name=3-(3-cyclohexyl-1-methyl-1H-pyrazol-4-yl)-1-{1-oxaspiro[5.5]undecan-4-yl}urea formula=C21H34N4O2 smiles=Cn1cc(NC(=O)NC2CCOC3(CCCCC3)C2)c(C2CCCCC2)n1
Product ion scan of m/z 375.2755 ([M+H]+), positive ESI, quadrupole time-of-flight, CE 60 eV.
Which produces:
BIG PEAKS (> 30 %) | 124.0508, 206.1292
MID-SIZE PEAKS (5–30 %) | 79.0543, 81.0448, 81.0703, 83.0857, 93.0703, 149.1074
SMALL PEAKS (≤ 5 %) | 67.0545, 74.0602, 77.0388, 91.0543, 96.0559, 98.0711, 107.0855, 163.1234
CCS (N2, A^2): 209.1
